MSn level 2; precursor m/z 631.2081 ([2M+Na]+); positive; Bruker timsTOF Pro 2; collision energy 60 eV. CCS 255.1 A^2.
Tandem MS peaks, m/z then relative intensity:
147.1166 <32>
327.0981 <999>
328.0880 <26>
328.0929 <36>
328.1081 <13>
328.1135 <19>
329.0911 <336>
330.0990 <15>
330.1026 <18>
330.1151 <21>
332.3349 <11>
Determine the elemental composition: C15H17ClN4O
Structure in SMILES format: N(Cc1nnc(C)n1C)C(=O)C1(c2ccc(Cl)cc2)CC1
Putative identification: 1-(4-chlorophenyl)-N-[(4,5-dimethyl-4H-1,2,4-triazol-3-yl)methyl]cyclopropane-1-carboxamide
